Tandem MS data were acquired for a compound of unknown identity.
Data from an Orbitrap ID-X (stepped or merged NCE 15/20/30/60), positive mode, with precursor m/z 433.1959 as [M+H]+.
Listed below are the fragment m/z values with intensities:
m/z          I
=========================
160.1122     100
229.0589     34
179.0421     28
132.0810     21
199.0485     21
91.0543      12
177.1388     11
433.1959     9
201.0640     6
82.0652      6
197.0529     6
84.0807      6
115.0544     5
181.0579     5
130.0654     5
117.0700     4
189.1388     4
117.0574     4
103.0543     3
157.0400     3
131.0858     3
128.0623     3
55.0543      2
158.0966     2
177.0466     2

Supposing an [M+H]+ ion, M works out to 433.1959 - 1.0073 = 432.1886 Da.
Mass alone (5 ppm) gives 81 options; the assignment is C21H23F3N6O, error +0.2 ppm, RDBE 12.
Consistent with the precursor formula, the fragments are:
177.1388 C11H17N2+, loss of C10H7F3N4O
160.1122 C11H14N+, loss of C10H10F3N5O
132.0810 C9H10N+, loss of C12H14F3N5O
91.0543 C7H7+, loss of C14H17F3N6O; benzyl/tropylium
82.0652 C5H8N+, loss of C16H16F3N5O
Fragments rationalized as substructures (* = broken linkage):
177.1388 *NC1CCCNC1c1ccccc1
160.1122 *C1CCCNC1c1ccccc1
132.0810 *CCNC(*)c1ccccc1
91.0543 *C(*)c1ccccc1
Spectrum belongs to Vofopitant (C21H23F3N6O); structure given as c1(C(F)(F)F)nnnn1-c1ccc(OC)c(CNC2CCCNC2c2ccccc2)c1.
